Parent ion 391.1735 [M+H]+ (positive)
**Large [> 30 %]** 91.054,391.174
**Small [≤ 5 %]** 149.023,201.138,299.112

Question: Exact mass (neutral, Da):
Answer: 390.1667
Question: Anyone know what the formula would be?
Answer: C20H21F3N4O
Question: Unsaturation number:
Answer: 11
Question: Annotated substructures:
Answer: amide, tertiary amine, benzene ring, pyrrolidine, pyrimidine, trifluoromethyl
Question: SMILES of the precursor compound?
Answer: Cc1nc(C(=O)N2CC3CN(Cc4ccccc4)CC3C2)cc(C(F)(F)F)n1
Question: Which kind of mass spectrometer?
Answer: Orbitrap ID-X
Question: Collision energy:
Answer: NCE 20%
